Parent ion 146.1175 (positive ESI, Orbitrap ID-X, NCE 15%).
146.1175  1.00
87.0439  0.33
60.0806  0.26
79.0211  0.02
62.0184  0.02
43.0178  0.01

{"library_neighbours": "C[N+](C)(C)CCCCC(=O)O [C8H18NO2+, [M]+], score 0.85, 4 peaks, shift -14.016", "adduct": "[M]+", "formula": "C7H16NO2+"}
